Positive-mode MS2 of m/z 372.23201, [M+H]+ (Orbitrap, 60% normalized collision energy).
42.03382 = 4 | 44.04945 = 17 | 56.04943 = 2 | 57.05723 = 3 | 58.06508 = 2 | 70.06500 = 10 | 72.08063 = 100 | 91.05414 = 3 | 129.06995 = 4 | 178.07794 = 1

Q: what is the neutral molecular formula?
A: C26H29NO
Q: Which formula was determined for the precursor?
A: C26H30NO+
Q: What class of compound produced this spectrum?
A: Phenylpropanoids and polyketides > Stilbenes
Q: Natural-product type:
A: Shikimates and Phenylpropanoids; Flavonoids
Q: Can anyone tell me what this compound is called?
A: tamoxifen
Q: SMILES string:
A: CN(C)CCOc1ccc(C(=C(CC)c2ccccc2)c2ccccc2)cc1
